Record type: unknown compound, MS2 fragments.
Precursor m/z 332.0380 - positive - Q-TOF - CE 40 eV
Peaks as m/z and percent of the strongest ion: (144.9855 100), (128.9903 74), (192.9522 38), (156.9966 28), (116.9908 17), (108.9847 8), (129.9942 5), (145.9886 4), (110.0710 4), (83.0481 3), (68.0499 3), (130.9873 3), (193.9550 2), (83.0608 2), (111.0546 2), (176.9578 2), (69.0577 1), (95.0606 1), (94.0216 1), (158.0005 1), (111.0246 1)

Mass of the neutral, [M+H]+ basis: 332.0380 - 1.0073 = 331.0307 Da
Accurate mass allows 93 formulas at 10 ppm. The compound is C11H11ClFN5O2S (+0.4 ppm, 8 rings plus double bonds).
Fragment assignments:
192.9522 C6H3ClFO2S+, loss of C5H9N5
128.9903 C6H3ClF+, loss of C5H9N5O2S
110.0710 C5H8N3+, loss of C6H4ClFN2O2S
68.0499 C4H6N+, loss of C7H6ClFN4O2S
Pieces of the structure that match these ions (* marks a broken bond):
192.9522 *S(=O)(=O)c1ccc(Cl)cc1F
128.9903 *c1ccc(Cl)cc1F
68.0499 *C1CCN(*)C1
Structure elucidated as O=S(=O)(c1ccc(Cl)cc1F)N1CCC(c2nn[nH]n2)C1; its formula is C11H11ClFN5O2S.
This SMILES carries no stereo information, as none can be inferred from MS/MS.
